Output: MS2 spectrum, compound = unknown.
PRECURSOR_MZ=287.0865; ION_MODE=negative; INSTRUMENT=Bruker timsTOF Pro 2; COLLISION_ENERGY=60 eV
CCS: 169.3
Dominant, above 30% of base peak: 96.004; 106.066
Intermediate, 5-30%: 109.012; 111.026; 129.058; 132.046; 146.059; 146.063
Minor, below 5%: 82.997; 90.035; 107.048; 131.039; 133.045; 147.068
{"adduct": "[M-H]-", "neutral_mass": "288.0932", "precursor_ion": "C15H15N2O2S-", "fragments": "109.012 C6H5S-, 106.066 C7H8N-, 96.004 C5H4S-", "formula": "C15H16N2O2S", "rdbe": "9", "groups": "amide, benzene ring, thiophene", "name": "N-[2-(carbamoylmethyl)phenyl]-3-(thiophen-3-yl)propanamide", "smiles": "NC(=O)Cc1ccccc1NC(=O)CCc1ccsc1"}
